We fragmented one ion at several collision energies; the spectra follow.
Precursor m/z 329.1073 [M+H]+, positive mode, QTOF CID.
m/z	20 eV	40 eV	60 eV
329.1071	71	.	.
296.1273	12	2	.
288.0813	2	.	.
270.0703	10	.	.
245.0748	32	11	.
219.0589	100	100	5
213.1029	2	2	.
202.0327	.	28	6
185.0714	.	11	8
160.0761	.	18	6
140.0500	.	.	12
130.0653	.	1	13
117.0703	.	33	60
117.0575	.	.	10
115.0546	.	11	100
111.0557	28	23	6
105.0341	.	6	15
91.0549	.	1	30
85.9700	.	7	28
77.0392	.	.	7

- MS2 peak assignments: 245.0748 C13H13N2OS+, 219.0589 C11H11N2OS+, 202.0327 C11H8NOS+, 185.0714 C11H9N2O+, 111.0557 C5H7N2O+
- Empirical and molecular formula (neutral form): C16H16N4O2S
- Which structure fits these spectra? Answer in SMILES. Cc1nnc(C(C)Sc2nc(=O)c(C)c(-c3ccccc3)[nH]2)o1
